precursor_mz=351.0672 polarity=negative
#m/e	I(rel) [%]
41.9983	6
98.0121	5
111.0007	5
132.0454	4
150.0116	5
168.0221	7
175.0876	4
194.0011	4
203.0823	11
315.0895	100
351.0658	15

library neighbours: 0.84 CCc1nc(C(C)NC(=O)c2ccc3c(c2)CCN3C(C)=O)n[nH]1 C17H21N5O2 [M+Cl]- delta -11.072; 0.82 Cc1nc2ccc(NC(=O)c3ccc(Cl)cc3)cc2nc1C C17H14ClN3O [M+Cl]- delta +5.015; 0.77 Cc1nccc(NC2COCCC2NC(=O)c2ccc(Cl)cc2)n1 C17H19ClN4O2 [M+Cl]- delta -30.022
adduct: [M+Cl]-
formula: C17H17ClN2O2
groups: amide; benzene ring; aryl chloride
smiles: CC(NC(=O)CNC(=O)c1cccc(Cl)c1)c1ccccc1
instrument: Orbitrap ID-X, MSn scans merged into one pseudo-MS2
collision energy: merged NCE 15/20/40/60
